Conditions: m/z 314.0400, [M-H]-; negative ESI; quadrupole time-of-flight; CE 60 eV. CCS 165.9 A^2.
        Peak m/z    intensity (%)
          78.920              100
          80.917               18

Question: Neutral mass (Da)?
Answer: 315.0470
Question: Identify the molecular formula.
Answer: C13H18BrNO3
Question: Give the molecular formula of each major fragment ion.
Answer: 78.920 Br-
Question: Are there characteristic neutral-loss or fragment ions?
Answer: 78.920 = bromide
Question: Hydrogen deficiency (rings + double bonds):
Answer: 5
Question: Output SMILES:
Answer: Cc1cc(Br)ccc1CC(=O)NC(C)(CO)CO
Question: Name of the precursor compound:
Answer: 2-(4-bromo-2-methylphenyl)-N-(1,3-dihydroxy-2-methylpropan-2-yl)acetamide
